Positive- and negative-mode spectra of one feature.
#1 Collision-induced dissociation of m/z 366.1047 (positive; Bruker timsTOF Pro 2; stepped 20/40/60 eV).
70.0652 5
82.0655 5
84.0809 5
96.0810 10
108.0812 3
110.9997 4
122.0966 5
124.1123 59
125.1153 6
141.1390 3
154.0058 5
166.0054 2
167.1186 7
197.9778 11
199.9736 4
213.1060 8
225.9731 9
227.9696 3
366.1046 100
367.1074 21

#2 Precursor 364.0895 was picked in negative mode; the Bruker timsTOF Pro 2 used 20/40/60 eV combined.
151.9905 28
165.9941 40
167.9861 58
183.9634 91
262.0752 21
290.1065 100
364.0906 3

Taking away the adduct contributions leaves 365.0974 from 366.1047 as [M+H]+, 365.0968 from 364.0895 as [M-H]-.
Formula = C17H20ClN3O2S
Fragments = from the [M-H]- precursor, 183.9634 C7H3ClNOS-; 151.9905 C7H3ClNO-
Smiles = C1CC1N1CCC(NC(=O)CSc2nc3cc(Cl)ccc3o2)CC1
Name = 2-[(5-chloro-1,3-benzoxazol-2-yl)sulfanyl]-N-(1-cyclopropylpiperidin-4-yl)acetamide
